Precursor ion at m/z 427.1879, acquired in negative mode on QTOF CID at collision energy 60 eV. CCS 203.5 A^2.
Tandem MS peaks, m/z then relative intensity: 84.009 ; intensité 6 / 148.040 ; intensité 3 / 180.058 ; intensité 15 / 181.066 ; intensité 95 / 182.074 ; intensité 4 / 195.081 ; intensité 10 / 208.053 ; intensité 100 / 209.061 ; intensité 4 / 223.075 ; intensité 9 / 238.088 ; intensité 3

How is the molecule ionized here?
[M+HCOO]-
From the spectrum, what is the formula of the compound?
C22H26N2O4
Assign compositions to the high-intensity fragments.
223.075 C15H11O2-; 209.061 C14H9O2-; 208.053 C14H8O2-; 195.081 C14H11O-; 182.074 C13H10O-; 181.066 C13H9O-; 180.058 C13H8O-; 84.009 C3H2NO2-
Enter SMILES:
CNC(=O)CC1CN(C(=O)c2cc(OC)ccc2-c2ccccc2C)CC1O
